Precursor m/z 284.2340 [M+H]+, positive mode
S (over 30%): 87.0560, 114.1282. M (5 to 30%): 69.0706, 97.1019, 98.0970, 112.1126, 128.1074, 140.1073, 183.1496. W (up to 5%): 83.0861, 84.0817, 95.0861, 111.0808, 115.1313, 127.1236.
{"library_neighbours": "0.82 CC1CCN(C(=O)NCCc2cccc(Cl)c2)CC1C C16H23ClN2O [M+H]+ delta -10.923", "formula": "C15H29N3O2", "fragments": "140.1073 C8H14NO+, 114.1282 C7H16N+, 87.0560 C3H7N2O+", "diagnostic_ions": "84.0817 = tetrahydropyridinium (piperidine type)", "smiles": "CC1CCN(C(=O)NCCNC(=O)C(C)(C)C)CC1C", "instrument": "Bruker timsTOF Pro 2", "collision_energy": "40 eV"}
